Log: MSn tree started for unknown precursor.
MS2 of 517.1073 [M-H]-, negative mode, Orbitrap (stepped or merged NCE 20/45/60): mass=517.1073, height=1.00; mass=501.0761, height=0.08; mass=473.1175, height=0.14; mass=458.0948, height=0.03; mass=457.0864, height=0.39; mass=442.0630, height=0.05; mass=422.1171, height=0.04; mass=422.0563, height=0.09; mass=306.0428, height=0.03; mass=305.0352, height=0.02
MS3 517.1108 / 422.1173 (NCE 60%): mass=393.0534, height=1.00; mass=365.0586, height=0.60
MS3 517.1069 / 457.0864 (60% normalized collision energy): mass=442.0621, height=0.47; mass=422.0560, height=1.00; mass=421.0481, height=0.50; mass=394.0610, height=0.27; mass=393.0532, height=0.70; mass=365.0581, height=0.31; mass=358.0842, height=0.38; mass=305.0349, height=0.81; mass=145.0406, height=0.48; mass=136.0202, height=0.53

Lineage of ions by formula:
C27H19ClFN4O4-, minus C2H4O2 gives C25H15ClFN4O2-
{"formula": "C27H20ClFN4O4", "class": "Organoheterocyclic compounds / Benzazepines", "smiles": "COc1cc(Nc2ncc3c(n2)-c2ccc(Cl)cc2C(c2c(F)cccc2OC)=NC3)ccc1C(=O)O", "name": "Alisertib"}
